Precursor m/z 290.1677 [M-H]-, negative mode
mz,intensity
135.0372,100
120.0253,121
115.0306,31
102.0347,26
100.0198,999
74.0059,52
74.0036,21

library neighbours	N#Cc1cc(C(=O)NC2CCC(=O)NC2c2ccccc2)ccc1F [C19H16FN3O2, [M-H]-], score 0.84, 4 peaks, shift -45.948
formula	C16H22FN3O
groups	alcohol, tertiary amine, aniline nitrogen, nitrile, benzene ring, piperidine, aryl fluoride
smiles	CC1CCN(CC(O)CNc2ccc(C#N)cc2F)CC1
instrument	Bruker timsTOF Pro 2
collision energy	60 eV
ccs	176.2
